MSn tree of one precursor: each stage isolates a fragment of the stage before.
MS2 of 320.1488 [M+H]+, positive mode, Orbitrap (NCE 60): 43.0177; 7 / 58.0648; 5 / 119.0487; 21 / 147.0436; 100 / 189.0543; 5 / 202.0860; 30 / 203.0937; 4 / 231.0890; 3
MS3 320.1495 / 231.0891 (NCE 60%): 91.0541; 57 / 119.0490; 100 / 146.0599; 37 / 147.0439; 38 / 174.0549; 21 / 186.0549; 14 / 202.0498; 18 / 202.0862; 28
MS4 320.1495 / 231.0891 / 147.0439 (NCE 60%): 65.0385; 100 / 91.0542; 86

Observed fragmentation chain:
C17H22NO5+, minus C4H9O2 gives C13H13NO3+, minus C4H6NO gives C9H7O2+
Formula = C17H21NO5
Smiles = CCOCCCN1C(=O)C(O)=C(C(C)=O)C1c1ccc(O)cc1
